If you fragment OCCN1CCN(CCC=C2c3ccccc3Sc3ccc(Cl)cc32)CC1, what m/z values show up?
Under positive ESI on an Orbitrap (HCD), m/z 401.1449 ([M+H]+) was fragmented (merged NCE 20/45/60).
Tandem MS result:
abundant [30-100%] at m/z 97.0759	100.0756	221.0420	231.0029	235.0575	271.0342	401.1449.
less abundant [5-30%] at m/z 56.0494	68.0493	70.0650	82.0650	96.0807	111.0915	128.0943	139.1230	203.0855	234.0499	236.0654	238.0543	273.0497.
